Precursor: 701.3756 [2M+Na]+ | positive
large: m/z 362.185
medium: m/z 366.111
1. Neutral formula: C20H25N3O2
2. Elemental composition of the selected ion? C40H50N6NaO4+
3. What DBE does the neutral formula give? 10
4. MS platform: Bruker timsTOF Pro 2
5. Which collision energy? 40 eV
6. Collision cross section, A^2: 252.3
